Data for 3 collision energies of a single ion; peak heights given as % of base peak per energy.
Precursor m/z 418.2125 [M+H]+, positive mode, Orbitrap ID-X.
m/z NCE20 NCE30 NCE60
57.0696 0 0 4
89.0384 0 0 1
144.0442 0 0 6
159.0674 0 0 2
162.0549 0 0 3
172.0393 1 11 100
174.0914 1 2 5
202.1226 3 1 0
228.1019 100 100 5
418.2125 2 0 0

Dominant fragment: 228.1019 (C14H14NO2+) at low energy, 172.0393 (C10H6NO2+) at high energy.
{"fragments": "228.1019 C14H14NO2+, 172.0393 C10H6NO2+", "formula": "C25H27N3O3", "class": "Organoheterocyclic compounds > Isoquinolines and derivatives > Isoquinolones and derivatives", "smiles": "COc1ccc2[nH]cc(CCNC(=O)c3cn(CC(C)C)c(=O)c4ccccc34)c2c1"}
